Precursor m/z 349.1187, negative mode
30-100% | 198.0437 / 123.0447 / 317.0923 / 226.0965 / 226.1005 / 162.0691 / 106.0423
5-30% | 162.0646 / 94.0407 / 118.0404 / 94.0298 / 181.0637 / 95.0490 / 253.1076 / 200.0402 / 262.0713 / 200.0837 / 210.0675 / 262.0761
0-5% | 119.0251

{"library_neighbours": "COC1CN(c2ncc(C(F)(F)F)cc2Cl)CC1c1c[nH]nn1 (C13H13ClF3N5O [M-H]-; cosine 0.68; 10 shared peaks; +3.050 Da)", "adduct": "[M-H]-", "neutral_mass": "350.1258", "formula": "C15H19ClN6O2", "fragments": "317.0923 C14H14ClN6O-, 226.0965 C13H12N3O-, 198.0437 C8H9ClN3O-", "smiles": "COC1CN(c2ncc(C(=O)N(C)C)cc2Cl)CC1c1c[nH]nn1", "name": "5-chloro-6-[(3S,4S)-3-methoxy-4-(1H-1,2,3-triazol-4-yl)pyrrolidin-1-yl]-N,N-dimethylpyridine-3-carboxamide", "instrument": "Bruker timsTOF Pro 2", "collision_energy": "40 eV", "ccs": "183.9"}
